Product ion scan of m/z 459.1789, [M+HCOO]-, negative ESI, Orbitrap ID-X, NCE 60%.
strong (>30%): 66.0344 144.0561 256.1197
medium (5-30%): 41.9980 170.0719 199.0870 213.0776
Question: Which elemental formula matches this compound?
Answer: C23H22N6O2
Question: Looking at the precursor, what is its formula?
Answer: C24H23N6O4-
Question: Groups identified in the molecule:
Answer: amide, benzene ring, pyridine, indole, piperazine, pyrazole
Question: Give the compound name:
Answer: 2-(1H-INDOL-3-YL)-1-{4-[5-(PYRIDIN-4-YL)-1H-PYRAZOLE-3-CARBONYL]PIPERAZIN-1-YL}ETHAN-1-ONE
Question: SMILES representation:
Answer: O=C(Cc1c[nH]c2ccccc12)N1CCN(C(=O)c2cc(-c3ccncc3)n[nH]2)CC1
